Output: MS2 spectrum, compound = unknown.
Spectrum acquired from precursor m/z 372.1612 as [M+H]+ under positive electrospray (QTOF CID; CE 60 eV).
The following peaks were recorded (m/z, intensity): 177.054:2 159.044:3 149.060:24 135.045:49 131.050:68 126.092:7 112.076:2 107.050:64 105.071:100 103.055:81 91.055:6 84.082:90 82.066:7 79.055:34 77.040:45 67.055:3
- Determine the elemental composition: C21H22FNO4
- Which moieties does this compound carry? carboxylic acid; amide; benzene ring; piperidine; aryl fluoride
- Report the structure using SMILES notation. O=C(O)c1ccc(CCC(=O)N2CCC(Oc3ccc(F)cc3)CC2)cc1
